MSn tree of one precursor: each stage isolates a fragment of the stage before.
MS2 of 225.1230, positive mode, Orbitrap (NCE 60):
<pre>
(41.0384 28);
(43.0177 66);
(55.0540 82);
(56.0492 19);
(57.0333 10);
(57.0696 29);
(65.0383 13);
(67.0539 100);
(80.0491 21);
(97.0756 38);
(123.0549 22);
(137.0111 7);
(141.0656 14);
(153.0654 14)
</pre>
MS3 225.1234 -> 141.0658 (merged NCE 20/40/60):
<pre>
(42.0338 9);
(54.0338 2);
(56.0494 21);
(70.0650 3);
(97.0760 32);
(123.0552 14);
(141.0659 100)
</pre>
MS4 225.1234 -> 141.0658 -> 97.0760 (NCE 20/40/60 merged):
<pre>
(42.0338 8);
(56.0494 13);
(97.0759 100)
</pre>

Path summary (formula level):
C11H17N2O3+ -(C5H8O)-> C6H9N2O2+ -(CO2)-> C5H9N2+
adduct: [M+H]+
formula: C11H16N2O3
smiles: Cc1nn(C2CCOCC2)c(C)c1C(=O)O
